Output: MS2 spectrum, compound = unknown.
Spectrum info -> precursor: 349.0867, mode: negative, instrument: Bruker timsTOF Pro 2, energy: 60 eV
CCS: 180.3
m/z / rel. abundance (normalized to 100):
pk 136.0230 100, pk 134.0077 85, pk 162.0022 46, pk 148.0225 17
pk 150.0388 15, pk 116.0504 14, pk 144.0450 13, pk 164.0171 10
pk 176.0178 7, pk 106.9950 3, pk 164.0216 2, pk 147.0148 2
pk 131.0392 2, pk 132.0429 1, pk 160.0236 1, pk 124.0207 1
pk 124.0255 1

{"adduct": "[M-H]-", "formula": "C16H18N2O5S", "smiles": "O=C(O)CC1CN(C(=O)CN2C(=O)CSc3ccccc32)CCO1", "name": "2-{4-[2-(3-oxo-3,4-dihydro-2H-1,4-benzothiazin-4-yl)acetyl]morpholin-2-yl}acetic acid"}
